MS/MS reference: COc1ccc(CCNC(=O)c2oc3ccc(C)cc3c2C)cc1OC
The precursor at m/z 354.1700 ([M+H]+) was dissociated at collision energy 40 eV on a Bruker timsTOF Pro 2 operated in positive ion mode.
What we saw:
91.0544 | 0.03
103.0544 | 0.03
105.0700 | 0.06
115.0544 | 0.05
117.0704 | 0.07
133.0650 | 0.05
134.0727 | 0.06
135.0443 | 0.03
135.0806 | 0.03
150.0681 | 0.21
165.0916 | 0.33
173.0602 | 1.00
